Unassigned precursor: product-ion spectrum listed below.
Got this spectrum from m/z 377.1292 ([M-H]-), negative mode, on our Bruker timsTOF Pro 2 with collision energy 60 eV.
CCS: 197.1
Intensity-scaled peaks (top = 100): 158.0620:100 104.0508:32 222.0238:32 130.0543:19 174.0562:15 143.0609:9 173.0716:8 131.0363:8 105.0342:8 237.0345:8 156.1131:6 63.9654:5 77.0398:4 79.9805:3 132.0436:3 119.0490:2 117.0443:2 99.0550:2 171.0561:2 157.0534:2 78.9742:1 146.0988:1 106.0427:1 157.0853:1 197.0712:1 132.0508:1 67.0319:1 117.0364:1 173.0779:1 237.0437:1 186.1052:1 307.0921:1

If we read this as [M-H]-, the neutral should be 377.1292 + 1.0073 = 378.1365 Da.
Accurate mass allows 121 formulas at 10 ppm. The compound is C17H22N4O4S (+0.8 ppm, 9 rings plus double bonds).
What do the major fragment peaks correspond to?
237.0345 C10H9N2O3S-, loss of C7H12N2O
222.0238 C10H8NO3S-, loss of C7H13N3O
158.0620 C10H8NO-, loss of C7H13N3O3S
156.1131 C7H14N3O-, loss of C10H7NO3S
79.9805 H2NO2S-, loss of C17H19N3O2
77.0398 C6H5-, loss of C11H16N4O4S
Proposed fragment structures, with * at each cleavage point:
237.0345 *NS(=O)(=O)c1ccc(-c2coc(C)n2)cc1
222.0238 *S(=O)(=O)c1ccc(-c2coc(C)n2)cc1
158.0620 *c1ccc(-c2coc(C)n2)cc1
156.1131 *NCCCN1CCNC(=O)C1
Hence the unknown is Cc1nc(-c2ccc(S(=O)(=O)NCCCN3CCNC(=O)C3)cc2)co1, corresponding to C17H22N4O4S.
